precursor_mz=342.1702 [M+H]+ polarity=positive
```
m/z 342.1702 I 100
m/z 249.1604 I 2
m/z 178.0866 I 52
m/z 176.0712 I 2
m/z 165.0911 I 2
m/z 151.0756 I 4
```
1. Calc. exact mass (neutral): 341.1627
2. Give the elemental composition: C20H23NO4
3. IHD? 10
4. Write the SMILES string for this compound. COc1cc2c(cc1O)CCN1Cc3c(ccc(OC)c3OC)CC21
5. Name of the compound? (+)-Corypalmine
6. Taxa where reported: Annona leptopetala, Guatteria friesiana, Corydalis turtschaninovii, Corydalis nobilis and others
7. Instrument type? Orbitrap ID-X
8. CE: NCE 20
